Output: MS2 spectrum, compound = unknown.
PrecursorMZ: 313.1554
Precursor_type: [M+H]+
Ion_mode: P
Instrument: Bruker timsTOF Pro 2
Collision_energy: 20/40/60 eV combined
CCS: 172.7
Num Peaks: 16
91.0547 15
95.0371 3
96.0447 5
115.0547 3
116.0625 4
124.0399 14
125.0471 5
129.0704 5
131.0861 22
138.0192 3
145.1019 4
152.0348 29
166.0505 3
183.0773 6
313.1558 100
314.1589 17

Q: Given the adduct [M+H]+, what is the neutral mass? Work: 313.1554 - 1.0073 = 312.1481 Da.
We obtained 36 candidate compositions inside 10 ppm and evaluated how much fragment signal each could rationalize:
C15H21FN2O4 -1.3 ppm, 84%
C18H20N2O3 +2.3 ppm, 84%
C16H22F2N2S +3.0 ppm, 69%
C11H17FN8O2 +7.3 ppm, 57%
C15H24N2O3S -8.5 ppm, 84%
Tied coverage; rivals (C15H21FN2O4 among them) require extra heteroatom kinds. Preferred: C18H20N2O3, +2.3 ppm, RDBE 10.
MS2 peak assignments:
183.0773 C8H11N2O3+, loss of C10H10
152.0348 C7H6NO3+, loss of C11H15N
131.0861 C10H11+, loss of C8H10N2O3
124.0399 C6H6NO2+, loss of C12H15NO
91.0547 C7H7+, loss of C11H14N2O3; benzyl/tropylium
Fragment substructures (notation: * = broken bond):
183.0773 *N(C)C(=O)c1c[nH]c(=O)cc1OC
152.0348 *C(=O)c1c[nH]c(=O)cc1OC
131.0861 *CC1CCc2ccccc21
124.0399 *c1c[nH]c(=O)cc1OC
The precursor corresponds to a C18H20N2O3 species with structure O(C)c1cc(=O)[nH]cc1C(=O)N(C)CC1CCc2ccccc21.
